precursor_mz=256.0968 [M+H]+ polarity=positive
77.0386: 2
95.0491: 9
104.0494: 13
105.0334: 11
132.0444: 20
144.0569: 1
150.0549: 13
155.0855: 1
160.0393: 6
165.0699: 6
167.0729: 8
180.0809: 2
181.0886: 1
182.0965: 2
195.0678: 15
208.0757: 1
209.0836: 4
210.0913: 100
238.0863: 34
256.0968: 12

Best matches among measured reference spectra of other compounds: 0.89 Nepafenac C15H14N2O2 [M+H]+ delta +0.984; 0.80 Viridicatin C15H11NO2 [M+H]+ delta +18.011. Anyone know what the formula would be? C15H13NO3. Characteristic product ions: 105.0334 = benzoyl. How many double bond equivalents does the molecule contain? 10. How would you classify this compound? Benzene and substituted derivatives / Benzophenones. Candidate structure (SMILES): Nc1c(CC(=O)O)cccc1C(=O)c1ccccc1. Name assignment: Amfenac. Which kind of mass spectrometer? Orbitrap ID-X. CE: merged NCE 20/30/60.
